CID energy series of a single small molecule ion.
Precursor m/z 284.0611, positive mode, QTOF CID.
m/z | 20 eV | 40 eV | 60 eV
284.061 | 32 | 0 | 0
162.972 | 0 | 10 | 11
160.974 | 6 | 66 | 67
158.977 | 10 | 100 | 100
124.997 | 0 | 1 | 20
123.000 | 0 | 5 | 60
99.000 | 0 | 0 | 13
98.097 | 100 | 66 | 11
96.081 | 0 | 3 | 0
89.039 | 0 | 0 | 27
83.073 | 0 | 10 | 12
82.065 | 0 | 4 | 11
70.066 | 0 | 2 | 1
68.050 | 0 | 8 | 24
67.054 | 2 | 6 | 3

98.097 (C6H12N+) rules the low-energy spectrum, and 158.977 (C7H5Cl2+) rules the high-energy one.
Adduct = [M+H-H2O]+
Fragments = 158.977 C7H5Cl2+, 123.000 C7H4Cl+, 98.097 C6H12N+, 89.039 C7H5+, 83.073 C5H9N+, 82.065 C5H8N+, 68.050 C4H6N+
Formula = C14H17Cl2NO2
Smiles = CN(CC(O)C1CC1)C(=O)Cc1ccc(Cl)c(Cl)c1
